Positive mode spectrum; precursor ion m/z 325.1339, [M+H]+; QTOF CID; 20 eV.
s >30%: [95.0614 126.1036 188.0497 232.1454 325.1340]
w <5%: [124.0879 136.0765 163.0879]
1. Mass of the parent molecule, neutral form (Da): 324.1256
2. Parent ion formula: C14H21N4O3S+
3. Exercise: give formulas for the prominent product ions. 126.1036 C6H12N3+; 124.0879 C6H10N3+; 95.0614 C5H7N2+
4. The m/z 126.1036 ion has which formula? C6H12N3+
5. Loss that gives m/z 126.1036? C8H9NO3S
6. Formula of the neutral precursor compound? C14H20N4O3S
7. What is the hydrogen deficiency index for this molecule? 7
8. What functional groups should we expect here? sulfonamide, pyrrolidine, furan, imidazole
9. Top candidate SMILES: n1(C)ccnc1CN(C)S(=O)(=O)N1CCCC1c1ccco1
